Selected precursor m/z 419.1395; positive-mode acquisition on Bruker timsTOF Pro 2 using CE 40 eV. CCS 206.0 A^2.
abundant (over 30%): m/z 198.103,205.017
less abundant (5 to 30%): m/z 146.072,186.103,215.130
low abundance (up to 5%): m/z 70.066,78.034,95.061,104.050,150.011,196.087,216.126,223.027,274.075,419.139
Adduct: [M+H]+
Formula: C22H19ClN6O
Groups: amide; benzene ring; pyrrolidine; pyrazole; aryl chloride
Smiles: O=C(c1cc(-c2ccccc2Cl)[nH]n1)N1CCCC1c1nc(-c2ccccc2)n[nH]1
